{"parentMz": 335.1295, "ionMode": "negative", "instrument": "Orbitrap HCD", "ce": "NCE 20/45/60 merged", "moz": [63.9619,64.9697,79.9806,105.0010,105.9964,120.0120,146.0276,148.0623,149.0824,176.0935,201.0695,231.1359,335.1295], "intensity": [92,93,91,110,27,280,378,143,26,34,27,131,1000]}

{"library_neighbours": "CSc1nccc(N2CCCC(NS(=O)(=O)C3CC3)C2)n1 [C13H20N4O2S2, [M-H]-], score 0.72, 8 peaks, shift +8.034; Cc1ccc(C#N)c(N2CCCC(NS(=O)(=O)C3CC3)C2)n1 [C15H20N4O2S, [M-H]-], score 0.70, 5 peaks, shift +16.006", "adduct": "[M-H]-", "formula": "C14H20N6O2S", "groups": "sulfonamide; piperidine; pyrazole; pyrimidine", "smiles": "Cn1ncc2c(N3CCC(NS(=O)(=O)C4CC4)CC3)ncnc21"}
